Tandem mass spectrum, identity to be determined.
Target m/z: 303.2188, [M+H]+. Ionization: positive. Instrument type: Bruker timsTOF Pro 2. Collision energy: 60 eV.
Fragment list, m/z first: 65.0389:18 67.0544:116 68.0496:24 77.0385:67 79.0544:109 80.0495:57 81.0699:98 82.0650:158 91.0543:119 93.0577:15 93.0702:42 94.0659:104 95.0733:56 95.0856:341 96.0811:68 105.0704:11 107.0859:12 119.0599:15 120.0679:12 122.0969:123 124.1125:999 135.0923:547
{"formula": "C17H26N4O", "smiles": "Cn1nc(CNC(=O)C23CCCCC2NCC3)cc1C1CC1"}
